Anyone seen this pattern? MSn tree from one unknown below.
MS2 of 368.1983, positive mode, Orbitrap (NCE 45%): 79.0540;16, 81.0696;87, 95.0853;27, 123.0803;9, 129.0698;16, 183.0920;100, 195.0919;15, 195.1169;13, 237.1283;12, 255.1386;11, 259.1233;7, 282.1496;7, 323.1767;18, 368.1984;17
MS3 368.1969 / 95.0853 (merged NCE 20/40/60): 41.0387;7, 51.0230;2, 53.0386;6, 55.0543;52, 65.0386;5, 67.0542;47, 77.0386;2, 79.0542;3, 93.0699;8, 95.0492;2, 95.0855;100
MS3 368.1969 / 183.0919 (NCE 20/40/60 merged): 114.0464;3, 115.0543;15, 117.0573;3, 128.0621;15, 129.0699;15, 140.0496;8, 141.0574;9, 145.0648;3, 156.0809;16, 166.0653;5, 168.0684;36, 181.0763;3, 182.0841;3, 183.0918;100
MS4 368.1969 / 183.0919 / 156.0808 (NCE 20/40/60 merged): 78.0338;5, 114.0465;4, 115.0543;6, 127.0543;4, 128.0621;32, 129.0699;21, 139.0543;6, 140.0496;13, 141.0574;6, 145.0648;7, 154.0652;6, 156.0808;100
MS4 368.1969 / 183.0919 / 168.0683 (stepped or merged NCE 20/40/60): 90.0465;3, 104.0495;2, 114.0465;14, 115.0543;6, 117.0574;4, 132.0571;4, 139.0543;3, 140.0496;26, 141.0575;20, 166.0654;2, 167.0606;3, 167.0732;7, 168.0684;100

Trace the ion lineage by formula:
C21H26N3O3+, minus C14H15N3O3 gives C7H11+
C21H26N3O3+, minus C9H15NO3 gives C12H11N2+, minus CHN gives C11H10N+
C21H26N3O3+, minus C9H15NO3 gives C12H11N2+, minus CH3 gives C11H8N2+
1. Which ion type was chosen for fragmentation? [M+H]+
2. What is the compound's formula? C21H25N3O3
3. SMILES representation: Cc1nc(C)c(-c2ccc(C3CCC(CC(=O)O)CC3)cc2)nc1C(N)=O
